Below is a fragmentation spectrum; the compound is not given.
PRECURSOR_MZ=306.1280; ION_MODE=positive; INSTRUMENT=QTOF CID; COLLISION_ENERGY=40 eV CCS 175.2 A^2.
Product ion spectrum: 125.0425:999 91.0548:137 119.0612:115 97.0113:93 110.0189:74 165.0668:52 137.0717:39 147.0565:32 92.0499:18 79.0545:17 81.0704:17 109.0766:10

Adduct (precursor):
[M+H]+
Which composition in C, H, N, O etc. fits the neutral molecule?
C15H19N3O2S
functional_groups:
amide, thiophene, pyrazole
Compound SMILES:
CCc1ccc(CNC(=O)c2c[nH]nc2C2CCOC2)s1
